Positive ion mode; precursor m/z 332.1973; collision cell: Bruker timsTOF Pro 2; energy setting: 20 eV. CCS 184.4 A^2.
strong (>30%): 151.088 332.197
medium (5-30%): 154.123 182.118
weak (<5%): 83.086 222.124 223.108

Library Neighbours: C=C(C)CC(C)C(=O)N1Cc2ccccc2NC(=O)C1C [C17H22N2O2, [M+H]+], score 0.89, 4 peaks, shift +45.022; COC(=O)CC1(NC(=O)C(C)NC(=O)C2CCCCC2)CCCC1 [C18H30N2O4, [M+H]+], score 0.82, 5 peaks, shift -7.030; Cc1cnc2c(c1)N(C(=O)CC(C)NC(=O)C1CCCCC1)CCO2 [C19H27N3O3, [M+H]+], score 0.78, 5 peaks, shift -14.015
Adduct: [M+H]+
Neutral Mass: 331.1896
Candidate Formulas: C18H25N3O3 (+1.3 ppm), C17H30ClNO3 (-4.2 ppm), C16H24F3N3O (+8.7 ppm); 24 CHNOPSFCl formulas within 10 ppm
Formula: C18H25N3O3
Fragments: 222.124 C11H16N3O2+, 182.118 C10H16NO2+, 154.123 C9H16NO+, 151.088 C8H11N2O+
Smiles: C1CCCCC1C(=O)NC(C)C(=O)N1CCOc2nc(C)ccc21
Name: N-[(2S)-1-{6-methyl-1H,2H,3H-pyrido[2,3-b][1,4]oxazin-1-yl}-1-oxopropan-2-yl]cyclohexanecarboxamide
